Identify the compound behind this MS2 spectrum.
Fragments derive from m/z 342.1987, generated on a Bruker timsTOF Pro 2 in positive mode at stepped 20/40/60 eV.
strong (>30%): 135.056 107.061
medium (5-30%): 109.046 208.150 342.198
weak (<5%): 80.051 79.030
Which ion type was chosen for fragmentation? [M+H]+
Theoretical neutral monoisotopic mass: 341.1903
Structurally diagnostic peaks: 109.046 = fluorobenzyl
Molecular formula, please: C20H24FN3O
Annotated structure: O=C(CCc1ccncn1)N(Cc1ccccc1F)C1CCCCC1
